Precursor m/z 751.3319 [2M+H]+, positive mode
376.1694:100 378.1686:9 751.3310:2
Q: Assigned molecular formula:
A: C19H25N3O3S
Q: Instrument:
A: Bruker timsTOF Pro 2
Q: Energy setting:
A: 20 eV
Q: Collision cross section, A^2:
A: 278.6
